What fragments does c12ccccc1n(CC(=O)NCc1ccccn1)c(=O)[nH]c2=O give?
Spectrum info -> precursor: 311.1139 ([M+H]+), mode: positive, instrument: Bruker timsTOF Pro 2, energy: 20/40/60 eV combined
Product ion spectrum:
77.0391	12.1 C6H5+
92.0502	23.0 C6H6N+
104.0500	5.2
105.0344	9.4
109.0769	54.9 C6H9N2+
132.0453	100.0 C8H6NO+
175.0511	24.2 C9H7N2O2+
203.0457	17.2 C10H7N2O3+
293.1045	2.0 C16H13N4O2+
311.1144	19.0 C16H15N4O3+
